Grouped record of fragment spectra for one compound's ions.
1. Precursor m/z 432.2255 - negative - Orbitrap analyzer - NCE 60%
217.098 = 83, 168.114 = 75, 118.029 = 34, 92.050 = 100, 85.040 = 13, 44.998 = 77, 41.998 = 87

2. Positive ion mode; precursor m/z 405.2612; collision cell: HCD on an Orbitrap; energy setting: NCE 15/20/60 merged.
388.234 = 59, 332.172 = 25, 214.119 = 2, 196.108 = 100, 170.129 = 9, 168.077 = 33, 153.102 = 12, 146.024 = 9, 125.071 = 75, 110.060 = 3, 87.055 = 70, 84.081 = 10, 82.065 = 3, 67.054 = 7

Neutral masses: 387.2273 from 432.2255 as [M+HCOO]-; 387.2274 from 405.2612 as [M+NH4]+.
Formula	C20H29N5O3
Fragments	from the [M+HCOO]- precursor, 217.098 C12H13N2O2-; 168.114 C8H14N3O-; 118.029 C7H4NO-; 92.050 C6H6N-; 41.998 CNO-
Smiles	CC(C)(C)NC(=O)c1cccc(NC(=O)N2CCC(N3CCNC3=O)CC2)c1
